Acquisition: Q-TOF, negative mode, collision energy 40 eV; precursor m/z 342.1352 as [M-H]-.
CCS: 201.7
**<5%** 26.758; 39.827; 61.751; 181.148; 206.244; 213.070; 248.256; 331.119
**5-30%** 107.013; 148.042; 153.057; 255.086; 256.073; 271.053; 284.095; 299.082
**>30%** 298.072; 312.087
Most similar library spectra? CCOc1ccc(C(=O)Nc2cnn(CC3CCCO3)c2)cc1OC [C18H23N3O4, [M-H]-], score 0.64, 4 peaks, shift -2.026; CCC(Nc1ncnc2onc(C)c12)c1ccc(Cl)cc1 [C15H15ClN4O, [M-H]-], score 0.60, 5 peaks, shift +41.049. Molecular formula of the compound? C19H21NO5. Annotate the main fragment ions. 312.087 C17H14NO5-; 298.072 C16H12NO5-; 284.095 C16H14NO4-; 153.057 C8H9O3-; 148.042 C8H6NO2-. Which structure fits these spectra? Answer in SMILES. CCOC(=O)c1ccc(NC(=O)c2ccc(OC)c(OCC)c2)cc1.
